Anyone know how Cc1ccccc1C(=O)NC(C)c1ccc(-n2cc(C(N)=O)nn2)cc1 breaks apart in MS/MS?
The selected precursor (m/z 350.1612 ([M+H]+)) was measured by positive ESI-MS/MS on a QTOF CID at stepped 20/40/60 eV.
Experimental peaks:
(120.082,100)  (215.093,40)  (117.069,34)  (198.031,33)  (170.060,32)  (188.091,30)  (144.083,29)  (171.065,27)  (91.052,27)  (350.164,26)  (197.074,25)  (136.075,25)  (187.088,24)  (78.048,22)  (146.059,21)
Collision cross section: 213.2
